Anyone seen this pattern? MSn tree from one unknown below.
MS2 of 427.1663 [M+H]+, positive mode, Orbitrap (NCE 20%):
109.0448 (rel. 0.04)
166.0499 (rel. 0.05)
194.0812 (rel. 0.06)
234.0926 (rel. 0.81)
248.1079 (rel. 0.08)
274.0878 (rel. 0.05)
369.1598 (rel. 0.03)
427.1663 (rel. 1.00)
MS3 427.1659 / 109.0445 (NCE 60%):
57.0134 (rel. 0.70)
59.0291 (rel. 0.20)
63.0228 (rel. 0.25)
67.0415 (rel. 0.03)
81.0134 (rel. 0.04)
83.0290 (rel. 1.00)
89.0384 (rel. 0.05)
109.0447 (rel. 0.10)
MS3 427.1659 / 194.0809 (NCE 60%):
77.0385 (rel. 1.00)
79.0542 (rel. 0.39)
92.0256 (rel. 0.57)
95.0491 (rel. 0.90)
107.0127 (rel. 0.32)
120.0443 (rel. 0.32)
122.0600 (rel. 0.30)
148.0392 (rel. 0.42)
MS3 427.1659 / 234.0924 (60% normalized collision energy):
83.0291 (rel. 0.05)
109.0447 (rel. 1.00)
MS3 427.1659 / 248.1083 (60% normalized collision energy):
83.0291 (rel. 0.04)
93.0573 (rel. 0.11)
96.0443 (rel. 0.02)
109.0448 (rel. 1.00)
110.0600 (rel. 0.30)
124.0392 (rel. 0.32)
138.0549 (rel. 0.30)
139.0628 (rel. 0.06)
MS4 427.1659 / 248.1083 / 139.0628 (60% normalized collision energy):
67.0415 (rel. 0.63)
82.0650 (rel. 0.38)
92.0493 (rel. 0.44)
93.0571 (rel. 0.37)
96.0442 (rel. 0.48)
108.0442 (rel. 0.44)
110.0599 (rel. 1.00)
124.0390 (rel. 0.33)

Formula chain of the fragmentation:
C23H24FN2O5+, minus C16H18N2O5 gives C7H6F+
C23H24FN2O5+, minus C13H12FNO2 gives C10H12NO3+
C23H24FN2O5+, minus C10H11NO3 gives C13H13FNO2+
C23H24FN2O5+, minus C9H9NO3 gives C14H15FNO2+, minus C7H6F gives C7H9NO2+
FORMULA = C23H23FN2O5
SMILES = c1(NC(=O)Cn2cc(OCc3ccccc3F)c(=O)cc2C)ccc(OC)cc1OC
